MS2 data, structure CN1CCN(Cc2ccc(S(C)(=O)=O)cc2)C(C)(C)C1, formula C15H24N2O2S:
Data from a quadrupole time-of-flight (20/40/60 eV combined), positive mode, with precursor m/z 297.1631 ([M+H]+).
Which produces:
# Ion m/z|intensity
77.040|8
86.097|13
100.113|3
107.050|71
112.113|16
169.032|10
212.075|19
297.164|100
CCS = 175.6
